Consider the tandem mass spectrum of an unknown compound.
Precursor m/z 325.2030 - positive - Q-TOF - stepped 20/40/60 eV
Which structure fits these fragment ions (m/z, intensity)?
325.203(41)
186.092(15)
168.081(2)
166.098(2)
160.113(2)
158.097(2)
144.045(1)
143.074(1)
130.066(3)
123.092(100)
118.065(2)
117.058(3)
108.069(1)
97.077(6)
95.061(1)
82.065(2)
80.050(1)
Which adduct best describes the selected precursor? [M+H]+. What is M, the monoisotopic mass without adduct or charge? 324.1950. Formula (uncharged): C19H24N4O. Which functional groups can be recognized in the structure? amide; benzene ring; indole; pyrazole. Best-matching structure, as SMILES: CCCn1c(C(=O)NC(C)c2cn(C)nc2C)cc2ccccc21.
